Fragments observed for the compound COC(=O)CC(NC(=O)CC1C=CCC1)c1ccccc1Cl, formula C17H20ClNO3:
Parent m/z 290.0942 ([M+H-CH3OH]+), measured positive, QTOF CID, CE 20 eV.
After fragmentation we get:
248.086/10 [C14H15ClNO+]  182.036/21 [C9H9ClNO+]  165.011/23 [C9H6ClO+]  140.027/100 [C7H7ClN+]  126.092/6 [C7H12NO+]
CCS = 160.2
